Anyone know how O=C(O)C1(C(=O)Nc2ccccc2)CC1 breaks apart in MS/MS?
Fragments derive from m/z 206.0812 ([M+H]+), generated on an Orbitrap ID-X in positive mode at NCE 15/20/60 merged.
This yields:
ABUNDANT (>30%) at m/z 94.065, 113.023, 188.070, 206.081.
LESS ABUNDANT (5-30%) at m/z 41.039, 43.018, 45.034, 53.002, 69.033, 92.050, 95.013, 95.049, 115.055, 120.044.
